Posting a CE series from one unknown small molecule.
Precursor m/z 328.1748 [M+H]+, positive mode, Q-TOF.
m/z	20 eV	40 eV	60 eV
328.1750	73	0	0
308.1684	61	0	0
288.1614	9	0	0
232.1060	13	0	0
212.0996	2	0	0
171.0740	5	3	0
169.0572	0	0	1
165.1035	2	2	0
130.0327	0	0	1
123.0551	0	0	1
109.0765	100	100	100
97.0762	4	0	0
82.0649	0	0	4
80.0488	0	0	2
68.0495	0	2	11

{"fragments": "308.1684 C15H20F2N5+, 232.1060 C10H13F3N3+, 109.0765 C6H9N2+, 68.0495 C4H6N+", "formula": "C15H20F3N5", "smiles": "Cc1nn(C)cc1CNCC1CCc2nc(C(F)(F)F)cn2C1"}
